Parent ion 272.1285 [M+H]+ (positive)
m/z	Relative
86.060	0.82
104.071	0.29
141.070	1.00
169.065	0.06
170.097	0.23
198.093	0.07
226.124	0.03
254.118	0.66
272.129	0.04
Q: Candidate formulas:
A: C16H17NO3 (+1.4 ppm), C14H14FN5 (-7.7 ppm), C8H22ClN5OS (-7.9 ppm), C9H22FN3OS2 (+8.8 ppm); 20 CHNOPSFCl formulas within 10 ppm
Q: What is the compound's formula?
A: C16H17NO3
Q: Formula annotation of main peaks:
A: 254.118 C16H16NO2+, 226.124 C15H16NO+, 198.093 C13H12NO+, 170.097 C12H12N+, 169.065 C12H9O+, 141.070 C11H9+, 104.071 C4H10NO2+, 86.060 C4H8NO+
Q: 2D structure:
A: CC(CNC(=O)Cc1cccc2ccccc12)C(=O)O
Q: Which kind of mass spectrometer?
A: Bruker timsTOF Pro 2
Q: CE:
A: 20 eV
Q: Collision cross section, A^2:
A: 160.9
